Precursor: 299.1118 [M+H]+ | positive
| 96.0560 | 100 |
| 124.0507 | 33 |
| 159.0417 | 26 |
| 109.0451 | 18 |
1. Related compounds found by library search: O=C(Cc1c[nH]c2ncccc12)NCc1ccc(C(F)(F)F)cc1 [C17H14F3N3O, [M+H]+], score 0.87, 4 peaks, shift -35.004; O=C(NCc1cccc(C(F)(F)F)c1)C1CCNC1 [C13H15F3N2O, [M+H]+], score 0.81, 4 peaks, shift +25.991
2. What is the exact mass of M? 298.1041
3. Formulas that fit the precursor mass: C8H19N4O6P (+1.0 ppm), C13H13F3N4O (+1.3 ppm), C14H18O7 (-2.4 ppm), C10H23ClN4S2 (-2.5 ppm), C15H22O2S2 (-5.4 ppm); 37 CHNOPSFCl formulas within 10 ppm
4. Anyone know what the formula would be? C13H13F3N4O
5. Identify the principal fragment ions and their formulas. 159.0417 C8H6F3+, 124.0507 C5H6N3O+, 96.0560 C4H6N3+
6. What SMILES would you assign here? c1cccc(C(NC(=O)Cc2nc(C)n[nH]2)C(F)(F)F)c1
7. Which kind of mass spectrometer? Bruker timsTOF Pro 2
8. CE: 40 eV
9. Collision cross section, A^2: 171.3
